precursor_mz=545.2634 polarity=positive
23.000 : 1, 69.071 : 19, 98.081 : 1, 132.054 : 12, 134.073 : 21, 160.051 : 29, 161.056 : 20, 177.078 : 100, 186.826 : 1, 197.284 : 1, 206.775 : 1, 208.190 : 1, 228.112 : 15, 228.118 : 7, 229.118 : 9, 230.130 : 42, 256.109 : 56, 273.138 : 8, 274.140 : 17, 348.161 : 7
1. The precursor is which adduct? [2M+H]+
2. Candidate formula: C14H16N4O2
3. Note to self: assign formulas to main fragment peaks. 256.109 C14H14N3O2+, 230.130 C13H16N3O+, 228.112 C13H14N3O+, 177.078 C8H9N4O+, 160.051 C8H6N3O+, 134.073 C7H8N3+, 132.054 C7H6N3+, 69.071 C5H9+
4. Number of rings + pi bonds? 9
5. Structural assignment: CC(c1nc(-c2ccc(NC(N)=O)cc2)no1)C1CC1
6. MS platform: Bruker timsTOF Pro 2
7. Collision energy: 60 eV
8. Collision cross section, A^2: 237.2
